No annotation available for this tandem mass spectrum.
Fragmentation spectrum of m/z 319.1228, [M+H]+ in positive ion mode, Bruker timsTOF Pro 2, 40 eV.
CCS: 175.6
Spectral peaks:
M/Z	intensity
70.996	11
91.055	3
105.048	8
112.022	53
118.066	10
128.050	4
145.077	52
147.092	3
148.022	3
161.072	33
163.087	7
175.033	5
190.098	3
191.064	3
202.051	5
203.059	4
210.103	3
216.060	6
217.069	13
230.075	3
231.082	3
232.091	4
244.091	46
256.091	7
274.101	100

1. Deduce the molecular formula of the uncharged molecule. C15H18N4O2S
2. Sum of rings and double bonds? 9
3. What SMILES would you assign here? Cc1nc(COC2CCN(c3ccnc(C(N)=O)c3)C2)cs1
